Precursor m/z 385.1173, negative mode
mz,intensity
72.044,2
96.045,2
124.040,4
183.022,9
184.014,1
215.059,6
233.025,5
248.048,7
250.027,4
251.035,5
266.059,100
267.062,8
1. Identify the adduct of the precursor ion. [M+HCOO]-
2. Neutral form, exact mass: 340.1190
3. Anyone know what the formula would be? C16H21ClN2O4
4. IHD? 7
5. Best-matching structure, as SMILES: c1c(OC)cc(Cl)cc1C(=O)N1CCCC(O)(CC(=O)NC)C1
6. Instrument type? Bruker timsTOF Pro 2
7. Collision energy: 40 eV
8. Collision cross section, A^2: 183.8
